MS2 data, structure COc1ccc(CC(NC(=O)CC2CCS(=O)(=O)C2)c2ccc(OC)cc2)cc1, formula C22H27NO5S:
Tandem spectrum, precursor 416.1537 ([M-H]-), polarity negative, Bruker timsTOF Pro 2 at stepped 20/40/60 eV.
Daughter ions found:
strong (30-100%)	416.154; 280.066; 352.189
medium (5-30%)	120.045; 216.104; 63.963
weak (0-5%)	106.041; 216.099; 118.033; 118.029; 350.177
Ion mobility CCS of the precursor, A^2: 205.7
